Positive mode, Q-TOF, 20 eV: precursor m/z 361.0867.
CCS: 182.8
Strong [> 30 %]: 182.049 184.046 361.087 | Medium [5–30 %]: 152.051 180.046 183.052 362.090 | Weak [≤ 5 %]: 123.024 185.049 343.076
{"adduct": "[M+H]+", "candidate_formulas": "C10H19ClF5N2O2P (+0.4 ppm), C8H16F4N2O9 (+0.6 ppm), C17H14ClFN4O2 (+1.4 ppm), C9H17F5N2O5S (+4.4 ppm), C10H16F4N6S2 (-5.5 ppm); 135 CHNOPSFCl formulas within 10 ppm", "formula": "C17H14ClFN4O2", "precursor_ion": "C17H15ClFN4O2+", "smiles": "Cn1c(NC(=O)CNC(=O)c2ccccc2F)nc2cc(Cl)ccc21"}
